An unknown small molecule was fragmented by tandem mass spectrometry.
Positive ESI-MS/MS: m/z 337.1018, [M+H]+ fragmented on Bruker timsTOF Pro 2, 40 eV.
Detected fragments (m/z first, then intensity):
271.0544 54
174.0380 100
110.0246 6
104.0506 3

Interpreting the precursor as [M+H]+ gives M = 337.1018 - 1.0073, i.e. 336.0945 Da.
Accurate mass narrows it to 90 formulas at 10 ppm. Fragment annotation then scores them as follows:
C15H16N2O7 -3.7 ppm, 100%
C19H16N2O2S +3.8 ppm, 100%
C11H12N8O5 +4.3 ppm, 100%
Explained-intensity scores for C19H16N2O2S and C15H16N2O7 are indistinguishable; the molecular formula is C19H16N2O2S (+3.8 ppm, RDBE 13).
Formulas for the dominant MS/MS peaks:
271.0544 C14H11N2O2S+, loss of C5H6
174.0380 C10H8NS+, loss of C9H9NO2
110.0246 C5H4NO2+, loss of C14H13NS
104.0506 C7H6N+, loss of C12H11NO2S
Product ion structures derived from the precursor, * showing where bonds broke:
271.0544 *C1C(=O)N(Cc2csc(-c3ccccc3)n2)C(=O)C1*
174.0380 *Cc1csc(-c2ccccc2)n1
Output: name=(1R,2R,6S,7S)-4-[(2-phenyl-1,3-thiazol-4-yl)methyl]-4-azatricyclo[5.2.1.0,2,6]dec-8-ene-3,5-dione; formula=C19H16N2O2S; smiles=O=C1C2C3C=CC(C3)C2C(=O)N1Cc1csc(-c2ccccc2)n1
